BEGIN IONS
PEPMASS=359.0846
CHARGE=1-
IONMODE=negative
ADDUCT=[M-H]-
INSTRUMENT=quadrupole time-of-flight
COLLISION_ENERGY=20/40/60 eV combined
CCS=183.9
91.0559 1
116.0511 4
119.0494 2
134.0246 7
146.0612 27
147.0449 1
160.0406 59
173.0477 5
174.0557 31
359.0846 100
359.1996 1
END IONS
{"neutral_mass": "360.0922", "precursor_ion": "C18H13F2N2O4-", "fragments": "174.0557 C10H8NO2-; 173.0477 C10H7NO2-; 160.0406 C9H6NO2-; 146.0612 C9H8NO-; 134.0246 C7H4NO2-; 116.0511 C8H6N-", "formula": "C18H14F2N2O4", "rdbe": "12", "groups": "amide, imide, benzene ring", "smiles": "Cc1ccc2c(c1)C(=O)N(CC(=O)Nc1cccc(OC(F)F)c1)C2=O"}
